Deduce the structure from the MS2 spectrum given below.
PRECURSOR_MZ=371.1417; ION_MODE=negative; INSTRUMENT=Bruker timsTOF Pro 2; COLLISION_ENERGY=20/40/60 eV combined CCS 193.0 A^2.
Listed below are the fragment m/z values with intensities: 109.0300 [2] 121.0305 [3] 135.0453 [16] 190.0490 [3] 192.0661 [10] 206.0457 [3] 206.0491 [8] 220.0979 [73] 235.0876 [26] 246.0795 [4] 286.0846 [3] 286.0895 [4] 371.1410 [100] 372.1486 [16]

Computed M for [M-H]-: 371.1417 + 1.0073 = 372.1490
Formula: C20H21FN2O4, +1.2 ppm, RDBE 11 (one of 98 candidates at 10 ppm).
Annotated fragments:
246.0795 C13H12NO4-, loss of C7H8FN
220.0979 C12H14NO3-, loss of C8H6FNO
192.0661 C10H10NO3-, loss of C10H10FNO
135.0453 C8H7O2-, loss of C12H13FN2O2
Fragment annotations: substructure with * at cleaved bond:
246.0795 *C(=O)CN(CC)C(=O)c1ccc2c(c1)OCCO2
220.0979 *CN(CC)C(=O)c1ccc2c(c1)OCCO2
135.0453 *c1ccc2c(c1)OCCO2
Confirmed: C(=O)(c1ccc2c(c1)OCCO2)N(CC)CC(=O)NCc1ccc(F)cc1 (C20H21FN2O4).
